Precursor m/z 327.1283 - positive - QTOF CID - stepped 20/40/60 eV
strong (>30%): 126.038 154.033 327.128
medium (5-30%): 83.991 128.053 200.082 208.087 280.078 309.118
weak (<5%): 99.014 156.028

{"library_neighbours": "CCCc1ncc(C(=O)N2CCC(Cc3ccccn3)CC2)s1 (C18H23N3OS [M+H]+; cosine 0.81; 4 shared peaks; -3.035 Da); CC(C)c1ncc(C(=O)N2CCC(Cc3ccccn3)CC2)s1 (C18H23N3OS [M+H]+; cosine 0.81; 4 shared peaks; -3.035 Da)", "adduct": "[M+H]+", "formula": "C17H18N4OS", "smiles": "CCCc1ncc(C(=O)Nc2ccccc2-c2nc(C)c[nH]2)s1"}
